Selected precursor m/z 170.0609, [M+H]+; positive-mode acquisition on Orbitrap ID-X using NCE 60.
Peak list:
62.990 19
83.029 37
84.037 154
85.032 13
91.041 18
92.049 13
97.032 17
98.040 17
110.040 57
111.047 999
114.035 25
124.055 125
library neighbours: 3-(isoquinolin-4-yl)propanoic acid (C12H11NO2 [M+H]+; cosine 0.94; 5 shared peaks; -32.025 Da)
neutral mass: 169.0539
formula: C8H8FNO2
smiles: O=C(O)CCc1cncc(F)c1
